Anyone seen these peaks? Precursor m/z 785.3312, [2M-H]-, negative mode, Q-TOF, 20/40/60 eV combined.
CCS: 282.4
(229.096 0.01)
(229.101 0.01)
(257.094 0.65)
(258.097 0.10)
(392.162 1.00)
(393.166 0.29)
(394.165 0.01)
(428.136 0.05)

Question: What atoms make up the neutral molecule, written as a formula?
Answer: C22H23N3O4
Question: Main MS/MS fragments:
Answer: 392.162 C22H22N3O4-; 257.094 C14H13N2O3-
Question: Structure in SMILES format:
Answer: COc1cccc(N2CC(C(=O)Nc3ccc(C(=O)NC4CC4)cc3)CC2=O)c1
